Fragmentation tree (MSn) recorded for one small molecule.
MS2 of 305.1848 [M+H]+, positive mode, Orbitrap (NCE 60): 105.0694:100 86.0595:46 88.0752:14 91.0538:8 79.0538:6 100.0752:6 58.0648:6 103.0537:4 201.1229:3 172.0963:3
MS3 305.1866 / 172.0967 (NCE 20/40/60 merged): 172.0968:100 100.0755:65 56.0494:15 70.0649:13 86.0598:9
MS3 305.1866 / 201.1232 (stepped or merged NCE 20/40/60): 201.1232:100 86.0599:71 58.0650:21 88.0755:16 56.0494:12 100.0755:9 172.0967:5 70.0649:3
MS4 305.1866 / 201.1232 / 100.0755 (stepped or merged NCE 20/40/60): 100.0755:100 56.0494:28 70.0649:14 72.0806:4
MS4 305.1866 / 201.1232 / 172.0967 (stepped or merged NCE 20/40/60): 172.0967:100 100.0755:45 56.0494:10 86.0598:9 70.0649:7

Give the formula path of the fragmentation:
C17H25N2O3+, minus C9H11N gives C8H14NO3+
C17H25N2O3+, minus C8H8 gives C9H17N2O3+, minus C4H7NO2 gives C5H10NO+
C17H25N2O3+, minus C8H8 gives C9H17N2O3+, minus CH3N gives C8H14NO3+
FORMULA	C17H24N2O3
NAME	2-(morpholine-4-carbonyl)-4-(1-phenylethyl)morpholine
SMILES	CC(c1ccccc1)N1CCOC(C(=O)N2CCOCC2)C1
